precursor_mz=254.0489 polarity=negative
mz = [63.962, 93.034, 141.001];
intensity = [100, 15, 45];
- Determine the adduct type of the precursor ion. [M-H]-
- Which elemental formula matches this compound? C11H13NO4S
- Give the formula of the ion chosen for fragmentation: C11H12NO4S-
- To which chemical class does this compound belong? Organic acids and derivatives / Carboxylic acids and derivatives
- Structure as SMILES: O=C(O)C1CCCN1S(=O)(=O)c1ccccc1
- MS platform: Orbitrap ID-X
- Which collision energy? NCE 60%
